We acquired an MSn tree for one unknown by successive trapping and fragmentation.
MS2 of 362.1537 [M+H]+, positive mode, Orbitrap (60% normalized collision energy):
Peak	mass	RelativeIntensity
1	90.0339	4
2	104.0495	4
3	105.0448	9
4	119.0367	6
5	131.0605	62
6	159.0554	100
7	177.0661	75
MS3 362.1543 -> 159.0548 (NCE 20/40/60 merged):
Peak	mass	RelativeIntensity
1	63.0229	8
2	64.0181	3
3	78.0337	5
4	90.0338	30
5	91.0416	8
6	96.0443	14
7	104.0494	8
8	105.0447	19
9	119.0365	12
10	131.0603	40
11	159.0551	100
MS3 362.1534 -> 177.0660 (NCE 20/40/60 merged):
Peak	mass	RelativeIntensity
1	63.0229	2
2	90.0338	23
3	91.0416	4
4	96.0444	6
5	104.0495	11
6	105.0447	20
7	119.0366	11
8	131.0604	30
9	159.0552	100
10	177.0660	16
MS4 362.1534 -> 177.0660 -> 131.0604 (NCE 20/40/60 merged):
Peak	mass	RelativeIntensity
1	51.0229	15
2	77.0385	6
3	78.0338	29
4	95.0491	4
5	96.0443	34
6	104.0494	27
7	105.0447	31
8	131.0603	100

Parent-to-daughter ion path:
C18H24N3O3S+ -(C9H17NO2S)-> C9H7N2O+
formula: C18H23N3O3S
name: 4-{3-methylimidazo[1,5-a]pyridine-1-carbonyl}-1lambda6-thia-4-azaspiro[5.5]undecane-1,1-dione
smiles: Cc1nc(C(=O)N2CCS(=O)(=O)C3(CCCCC3)C2)c2ccccn12
